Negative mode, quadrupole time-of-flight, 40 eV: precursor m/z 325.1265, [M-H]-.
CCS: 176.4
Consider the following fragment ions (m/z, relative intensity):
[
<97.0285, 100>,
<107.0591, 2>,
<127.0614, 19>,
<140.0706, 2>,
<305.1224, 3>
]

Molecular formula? C13H19FN6OS. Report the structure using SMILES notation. CN(Cc1nc(=O)[nH][nH]1)CC1CC(F)CN1Cc1nccs1.
